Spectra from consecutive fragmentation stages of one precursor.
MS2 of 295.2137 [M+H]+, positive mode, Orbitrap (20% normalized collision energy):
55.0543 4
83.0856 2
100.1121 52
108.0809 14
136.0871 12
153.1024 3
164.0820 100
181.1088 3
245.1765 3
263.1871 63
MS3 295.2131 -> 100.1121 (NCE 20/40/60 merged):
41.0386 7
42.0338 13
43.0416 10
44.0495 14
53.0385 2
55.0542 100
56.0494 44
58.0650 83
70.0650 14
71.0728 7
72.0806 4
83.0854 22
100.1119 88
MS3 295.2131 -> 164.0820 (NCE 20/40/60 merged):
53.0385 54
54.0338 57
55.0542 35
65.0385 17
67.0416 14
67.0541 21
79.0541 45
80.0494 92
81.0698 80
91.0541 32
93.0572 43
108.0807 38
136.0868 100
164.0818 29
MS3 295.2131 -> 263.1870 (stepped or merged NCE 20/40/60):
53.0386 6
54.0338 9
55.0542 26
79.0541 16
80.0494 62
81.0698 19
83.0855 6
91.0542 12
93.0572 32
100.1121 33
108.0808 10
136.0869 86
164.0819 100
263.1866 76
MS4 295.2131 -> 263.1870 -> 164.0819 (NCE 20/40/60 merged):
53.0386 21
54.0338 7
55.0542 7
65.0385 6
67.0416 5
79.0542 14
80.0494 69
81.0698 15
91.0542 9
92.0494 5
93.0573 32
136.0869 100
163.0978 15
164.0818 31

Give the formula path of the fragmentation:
C15H27N4O2+ -(C9H13N3O2)-> C6H14N+
C15H27N4O2+ -(C7H17NO)-> C8H10N3O+
C15H27N4O2+ -(CH4O)-> C14H23N4O+ -(C6H13N)-> C8H10N3O+
Formula: C15H26N4O2
Smiles: CCC(CC)(CNC(=O)C1(Cc2cn[nH]n2)CCC1)OC
